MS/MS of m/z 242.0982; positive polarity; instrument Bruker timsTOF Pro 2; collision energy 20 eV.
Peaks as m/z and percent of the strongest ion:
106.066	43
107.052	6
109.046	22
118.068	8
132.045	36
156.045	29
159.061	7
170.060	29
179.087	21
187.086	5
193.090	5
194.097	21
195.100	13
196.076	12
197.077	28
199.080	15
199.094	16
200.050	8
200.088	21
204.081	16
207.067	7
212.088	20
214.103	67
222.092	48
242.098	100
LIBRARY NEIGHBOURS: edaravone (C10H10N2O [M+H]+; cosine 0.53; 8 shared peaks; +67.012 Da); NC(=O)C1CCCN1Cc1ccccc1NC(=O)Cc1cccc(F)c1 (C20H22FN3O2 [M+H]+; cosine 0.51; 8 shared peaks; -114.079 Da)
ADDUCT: [M+H-CH3OH]+
FORMULA: C16H16FNO2
RDBE: 9
SMILES: c1ccc(NC(=O)Cc2cccc(F)c2)cc1COC
